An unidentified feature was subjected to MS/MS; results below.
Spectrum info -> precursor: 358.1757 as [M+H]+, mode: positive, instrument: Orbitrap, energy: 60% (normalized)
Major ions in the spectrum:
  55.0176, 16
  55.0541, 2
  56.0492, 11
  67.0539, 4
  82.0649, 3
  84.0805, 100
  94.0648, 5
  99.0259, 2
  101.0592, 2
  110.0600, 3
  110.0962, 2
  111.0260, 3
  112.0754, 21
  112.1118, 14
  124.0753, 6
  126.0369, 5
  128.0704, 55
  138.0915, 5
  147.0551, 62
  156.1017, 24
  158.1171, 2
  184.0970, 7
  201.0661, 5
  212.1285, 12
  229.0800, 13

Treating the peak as [M+H]+ leaves a neutral of 358.1757 - 1.0073 = 357.1684 Da.
Neutral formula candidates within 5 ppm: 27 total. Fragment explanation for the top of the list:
C19H23N3O4 -1.2 ppm, 94%
C13H24N7O3P +1.7 ppm, 93%
C12H20FN9O3 +3.1 ppm, 96%
C12H23N9O2S -3.1 ppm, 97%
Coverage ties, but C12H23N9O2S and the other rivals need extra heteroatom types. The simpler C19H23N3O4 is right (-1.2 ppm; RDBE 10).
Identify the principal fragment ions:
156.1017 C8H14NO2+, loss of C11H10N2O2
147.0551 C8H7N2O+, loss of C11H17NO3
128.0704 C6H10NO2+, loss of C13H14N2O2
112.1118 C7H14N+, loss of C12H10N2O4
112.0754 C6H10NO+, loss of C13H14N2O3
84.0805 C5H10N+, loss of C14H14N2O4; tetrahydropyridinium (piperidine type)
55.0176 C3H3O+, loss of C16H21N3O3
Candidate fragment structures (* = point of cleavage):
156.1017 *N1CCCC(C(=O)OCC)C1
147.0551 *n1cnc2ccccc2c1=O
128.0704 *OC(=O)C1CCCN(*)C1
84.0805 *C1CCCN(*)C1
Correct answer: O=c1c2ccccc2ncn1CCC(=O)N1CCCC(C(=O)OCC)C1 with formula C19H23N3O4
